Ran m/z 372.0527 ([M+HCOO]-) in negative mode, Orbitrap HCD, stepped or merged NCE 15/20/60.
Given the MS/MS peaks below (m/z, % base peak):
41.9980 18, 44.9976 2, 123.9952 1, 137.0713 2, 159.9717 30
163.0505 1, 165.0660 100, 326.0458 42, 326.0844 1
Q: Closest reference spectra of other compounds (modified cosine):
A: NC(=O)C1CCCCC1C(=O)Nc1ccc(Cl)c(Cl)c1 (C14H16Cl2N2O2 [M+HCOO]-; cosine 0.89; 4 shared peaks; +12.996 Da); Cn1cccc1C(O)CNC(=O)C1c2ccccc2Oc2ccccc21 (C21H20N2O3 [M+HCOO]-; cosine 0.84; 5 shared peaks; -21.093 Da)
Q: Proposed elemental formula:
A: C14H15Cl2N3O2
Q: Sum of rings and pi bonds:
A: 8
Q: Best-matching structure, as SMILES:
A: Cn1cccc1C(O)CNC(=O)Nc1ccc(Cl)c(Cl)c1
